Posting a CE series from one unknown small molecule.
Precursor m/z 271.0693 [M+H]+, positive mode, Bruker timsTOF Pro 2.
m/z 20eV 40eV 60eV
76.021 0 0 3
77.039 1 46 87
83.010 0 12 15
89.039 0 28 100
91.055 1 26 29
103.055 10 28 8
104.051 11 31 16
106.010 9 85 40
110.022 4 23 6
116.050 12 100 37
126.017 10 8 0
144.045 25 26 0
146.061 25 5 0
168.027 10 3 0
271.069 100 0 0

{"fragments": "116.050 C8H6N+; 110.022 C3H3F3N+; 106.010 C3H2F2NO+; 83.010 C2H2F3+; 77.039 C6H5+", "formula": "C12H9F3N2O2", "smiles": "c1(-c2cc(C(=O)NCC(F)(F)F)on2)ccccc1", "name": "3-phenyl-N-(2,2,2-trifluoroethyl)-1,2-oxazole-5-carboxamide"}
